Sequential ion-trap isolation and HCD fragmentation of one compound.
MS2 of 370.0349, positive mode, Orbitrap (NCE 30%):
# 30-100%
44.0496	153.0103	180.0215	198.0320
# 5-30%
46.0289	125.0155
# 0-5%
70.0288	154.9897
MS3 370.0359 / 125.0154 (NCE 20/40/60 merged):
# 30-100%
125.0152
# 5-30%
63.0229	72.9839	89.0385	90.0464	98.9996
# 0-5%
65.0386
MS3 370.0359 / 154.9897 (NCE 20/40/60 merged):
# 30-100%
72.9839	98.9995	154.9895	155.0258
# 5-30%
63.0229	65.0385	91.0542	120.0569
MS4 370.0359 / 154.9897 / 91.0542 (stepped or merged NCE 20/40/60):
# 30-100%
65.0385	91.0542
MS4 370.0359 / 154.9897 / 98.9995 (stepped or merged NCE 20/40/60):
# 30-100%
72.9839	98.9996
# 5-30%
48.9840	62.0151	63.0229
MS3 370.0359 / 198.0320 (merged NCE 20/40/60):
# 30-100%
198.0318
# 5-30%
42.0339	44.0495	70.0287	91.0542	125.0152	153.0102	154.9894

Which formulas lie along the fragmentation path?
C15H14Cl2N3O4+, minus C8H8ClN3O4 gives C7H6Cl+
C15H14Cl2N3O4+, minus C8H10ClN3O2 gives C7H4ClO2+, minus C2O2 gives C5H4Cl+
C15H14Cl2N3O4+, minus C6H5ClN2O2 gives C9H9ClNO2+
1. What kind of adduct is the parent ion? [M+H]+
2. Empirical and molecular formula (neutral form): C15H13Cl2N3O4
3. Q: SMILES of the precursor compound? NCCOc1ccc(Cl)cc1C(=O)Nc1ccc([N+](=O)[O-])cc1Cl
